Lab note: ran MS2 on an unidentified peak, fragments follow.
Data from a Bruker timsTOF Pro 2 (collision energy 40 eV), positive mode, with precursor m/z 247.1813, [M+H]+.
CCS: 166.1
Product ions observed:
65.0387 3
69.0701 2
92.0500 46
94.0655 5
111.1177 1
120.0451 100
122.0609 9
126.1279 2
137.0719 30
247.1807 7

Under [M+H]+, neutral M equals 247.1813 - 1.0073 = 246.1740 Da.
A 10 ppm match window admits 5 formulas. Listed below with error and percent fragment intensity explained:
C12H23FN2O2 -1.4 ppm, 3%
C15H22N2O +3.3 ppm, 100%
C13H27O2P -3.4 ppm, 2%
C8H19FN8 +9.6 ppm, 7%
m/z 120.0451 -> C7H6NO+ (from C15H22N2O); no match within C8H19FN8.
Result: C15H22N2O explains the most MS/MS signal at +3.3 ppm, RDBE 6.
Assigned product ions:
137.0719 C7H9N2O+, loss of C8H14
122.0609 C7H8NO+, loss of C8H15N
120.0451 C7H6NO+, loss of C8H17N
94.0655 C6H8N+, loss of C9H15NO
92.0500 C6H6N+, loss of C9H17NO
65.0387 C5H5+, loss of C10H18N2O
Annotated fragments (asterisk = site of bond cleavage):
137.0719 *NC(=O)c1cccnc1C
122.0609 *C(=O)c1cccnc1C
120.0451 *C(=O)c1cccnc1C
94.0655 *c1cccnc1C
Spectrum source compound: Cc1ncccc1C(=O)NC1CCCCC1(C)C, C15H22N2O.
Stereochemistry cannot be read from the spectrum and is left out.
